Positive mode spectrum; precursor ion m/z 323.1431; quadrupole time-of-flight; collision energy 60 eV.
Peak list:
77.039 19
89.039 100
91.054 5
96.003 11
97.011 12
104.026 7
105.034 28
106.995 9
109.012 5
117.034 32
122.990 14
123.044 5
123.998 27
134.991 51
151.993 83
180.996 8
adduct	[M+H]+
formula	C16H22N2O3S
smiles	C1CC1N(C(=O)c1cc(C)ccc1S(N)(=O)=O)C(C)C1CC1
